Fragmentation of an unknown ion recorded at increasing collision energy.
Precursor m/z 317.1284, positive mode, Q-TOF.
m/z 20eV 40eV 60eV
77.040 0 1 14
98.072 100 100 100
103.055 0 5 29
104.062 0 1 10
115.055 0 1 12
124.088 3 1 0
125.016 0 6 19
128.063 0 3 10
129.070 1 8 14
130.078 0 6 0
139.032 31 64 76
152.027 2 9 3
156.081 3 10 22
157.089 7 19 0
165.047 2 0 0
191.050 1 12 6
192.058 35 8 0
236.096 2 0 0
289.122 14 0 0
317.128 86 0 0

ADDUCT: [M+H]+
FRAGMENTS: 139.032 C8H8Cl+, 125.016 C7H6Cl+, 104.062 C8H8+, 103.055 C8H7+, 98.072 C4H8N3+, 77.040 C6H5+
FORMULA: C15H17ClN6
SMILES: Cc1nc(C)nn1Cc1cn(Cc2ccc(Cl)c(C)c2)nn1
